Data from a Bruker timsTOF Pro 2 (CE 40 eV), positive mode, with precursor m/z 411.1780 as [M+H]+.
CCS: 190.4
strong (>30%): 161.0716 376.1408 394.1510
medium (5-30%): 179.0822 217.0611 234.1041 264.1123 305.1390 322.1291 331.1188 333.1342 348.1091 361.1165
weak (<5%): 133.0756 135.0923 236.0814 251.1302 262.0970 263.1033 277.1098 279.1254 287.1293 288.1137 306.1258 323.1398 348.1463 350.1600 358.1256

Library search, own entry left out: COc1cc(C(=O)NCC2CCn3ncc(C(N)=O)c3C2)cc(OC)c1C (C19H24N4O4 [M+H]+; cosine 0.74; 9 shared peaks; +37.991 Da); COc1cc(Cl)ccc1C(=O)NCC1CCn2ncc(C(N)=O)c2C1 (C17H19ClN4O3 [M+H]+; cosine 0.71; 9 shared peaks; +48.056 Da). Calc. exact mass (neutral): 410.1703. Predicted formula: C20H22N6O4. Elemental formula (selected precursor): C20H23N6O4+. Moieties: amide; imide; urea; benzene ring; pyrazole. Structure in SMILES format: CC1(c2cccc(C(=O)NCC3CCn4ncc(C(N)=O)c4C3)c2)NC(=O)NC1=O.
